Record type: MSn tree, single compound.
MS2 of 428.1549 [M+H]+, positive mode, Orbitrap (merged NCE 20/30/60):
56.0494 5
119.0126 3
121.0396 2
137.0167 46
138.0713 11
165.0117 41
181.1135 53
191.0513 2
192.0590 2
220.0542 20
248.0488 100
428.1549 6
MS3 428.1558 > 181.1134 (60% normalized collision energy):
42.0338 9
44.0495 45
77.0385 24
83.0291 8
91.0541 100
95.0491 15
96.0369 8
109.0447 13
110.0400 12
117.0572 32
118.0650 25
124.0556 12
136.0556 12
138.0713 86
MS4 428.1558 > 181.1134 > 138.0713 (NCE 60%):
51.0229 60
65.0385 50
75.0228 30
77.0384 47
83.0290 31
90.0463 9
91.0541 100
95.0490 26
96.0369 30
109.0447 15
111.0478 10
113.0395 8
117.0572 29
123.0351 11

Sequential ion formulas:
C21H23FN5O2S+ -(C11H9N3O2S)-> C10H14FN2+ -(C2H5N)-> C8H9FN+
Question: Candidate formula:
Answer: C21H22FN5O2S
Question: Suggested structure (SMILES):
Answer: CCc1nc2sc(C(c3ccco3)N3CCN(c4ccccc4F)CC3)c(O)n2n1
